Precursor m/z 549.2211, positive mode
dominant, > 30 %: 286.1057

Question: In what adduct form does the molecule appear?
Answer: [2M+Na]+
Question: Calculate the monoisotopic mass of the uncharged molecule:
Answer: 263.1158
Question: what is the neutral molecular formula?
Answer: C14H17NO4
Question: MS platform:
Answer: Bruker timsTOF Pro 2
Question: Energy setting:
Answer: 20 eV
Question: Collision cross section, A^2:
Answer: 228.3
